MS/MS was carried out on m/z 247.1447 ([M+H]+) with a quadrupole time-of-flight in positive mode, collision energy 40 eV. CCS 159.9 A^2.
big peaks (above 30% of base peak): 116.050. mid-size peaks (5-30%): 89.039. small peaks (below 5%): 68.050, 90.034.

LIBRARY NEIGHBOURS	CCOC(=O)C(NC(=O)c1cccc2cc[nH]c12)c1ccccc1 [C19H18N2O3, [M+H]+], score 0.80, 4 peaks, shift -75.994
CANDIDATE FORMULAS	C14H18N2O2 (+2.4 ppm), C9H19ClN6 (+5.9 ppm), C9H18F4N2O (+7.7 ppm), C7H15FN8O (+8.7 ppm); 8 CHNOPSFCl formulas within 10 ppm
FORMULA	C14H18N2O2
FRAGMENTS	116.050 C8H6N+; 89.039 C7H5+
GROUPS	alcohol, methoxy, tertiary amine, nitrile, benzene ring, pyrrolidine
SMILES	COC1CC(CO)N(Cc2ccc(C#N)cc2)C1
